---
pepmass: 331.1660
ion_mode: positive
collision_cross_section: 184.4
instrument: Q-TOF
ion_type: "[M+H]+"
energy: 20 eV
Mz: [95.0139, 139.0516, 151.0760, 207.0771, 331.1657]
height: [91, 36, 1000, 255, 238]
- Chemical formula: C18H22N2O4
- Proposed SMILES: CCc1cc(C(=O)N2CCN(C(=O)c3ccco3)CC2)oc1CC
